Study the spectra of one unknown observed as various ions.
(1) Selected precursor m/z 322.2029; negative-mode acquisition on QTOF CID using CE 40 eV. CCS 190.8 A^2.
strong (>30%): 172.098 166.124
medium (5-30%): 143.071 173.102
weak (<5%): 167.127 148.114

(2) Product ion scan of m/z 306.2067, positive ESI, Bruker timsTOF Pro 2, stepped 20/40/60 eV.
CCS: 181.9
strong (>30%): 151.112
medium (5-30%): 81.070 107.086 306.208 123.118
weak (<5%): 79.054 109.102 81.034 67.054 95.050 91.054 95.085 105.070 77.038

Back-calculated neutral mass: 323.2102 from 322.2029 as [M-H]-, 323.2100 from 306.2067 as [M+H-H2O]+.
Question: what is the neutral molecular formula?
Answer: C18H29NO4
Question: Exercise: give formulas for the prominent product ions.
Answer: from the [M+H-H2O]+ precursor, 151.112 C10H15O+; 123.118 C9H15+; 107.086 C8H11+; 81.070 C6H9+; 79.054 C6H7+
Question: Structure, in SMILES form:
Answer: CC1(C)CCC(=CC(=O)NCC(C(=O)O)C2CCOCC2)CC1
